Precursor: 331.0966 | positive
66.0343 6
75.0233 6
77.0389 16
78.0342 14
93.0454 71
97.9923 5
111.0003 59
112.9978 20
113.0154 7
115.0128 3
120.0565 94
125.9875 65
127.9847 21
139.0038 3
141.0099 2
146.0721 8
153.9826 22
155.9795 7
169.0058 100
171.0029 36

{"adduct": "[M+H]+", "neutral_mass": "330.0884", "formula": "C16H15ClN4O2", "fragments": "169.0058 C8H6ClO2+, 146.0721 C8H8N3+, 120.0565 C6H6N3+, 111.0003 C6H4Cl+, 77.0389 C6H5+", "groups": "amide; methoxy; benzene ring; pyridine; aryl chloride", "smiles": "c1(Cl)ccc(OC)c(C(=O)NC(C)c2nnc3ccccn23)c1", "instrument": "Bruker timsTOF Pro 2", "collision_energy": "60 eV", "ccs": "178.8"}
